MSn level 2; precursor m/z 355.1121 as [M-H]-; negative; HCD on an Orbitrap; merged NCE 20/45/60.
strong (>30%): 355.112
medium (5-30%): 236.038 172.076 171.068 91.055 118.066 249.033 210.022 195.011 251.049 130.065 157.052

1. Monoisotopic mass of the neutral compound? 356.1195
2. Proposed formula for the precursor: C19H19N2O3S-
3. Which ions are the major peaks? 236.038 C11H10NO3S-, 172.076 C11H10NO-, 171.068 C11H9NO-
4. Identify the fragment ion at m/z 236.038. C11H10NO3S-
5. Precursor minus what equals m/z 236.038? C8H9N
6. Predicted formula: C19H20N2O3S
7. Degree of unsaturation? 11
8. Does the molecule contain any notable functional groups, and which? sulfonamide, benzene ring
9. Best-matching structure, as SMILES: Cc1noc(C)c1-c1ccc(S(=O)(=O)NCCc2ccccc2)cc1
10. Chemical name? 4-(3,5-DIMETHYL-1,2-OXAZOL-4-YL)-N-(2-PHENYLETHYL)BENZENE-1-SULFONAMIDE
